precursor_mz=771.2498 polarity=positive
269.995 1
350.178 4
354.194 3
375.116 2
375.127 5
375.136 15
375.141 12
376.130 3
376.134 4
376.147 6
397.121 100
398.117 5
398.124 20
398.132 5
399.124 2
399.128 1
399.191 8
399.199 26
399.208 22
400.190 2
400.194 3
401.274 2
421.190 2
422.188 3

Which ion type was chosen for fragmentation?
[2M+Na]+
Monoisotopic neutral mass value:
374.1303
Which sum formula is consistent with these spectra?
C17H16F2N6O2
Which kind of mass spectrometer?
Bruker timsTOF Pro 2
CE:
20 eV
CCS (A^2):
270.2
